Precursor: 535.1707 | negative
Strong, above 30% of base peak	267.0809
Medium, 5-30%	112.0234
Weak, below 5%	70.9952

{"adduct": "[2M-H]-", "formula": "C12H16N2O3S", "smiles": "C1CCC(NC(=O)c2sc(C)nc2C)(C(=O)O)C1", "instrument": "Bruker timsTOF Pro 2", "collision_energy": "stepped 20/40/60 eV", "ccs": "227.1"}
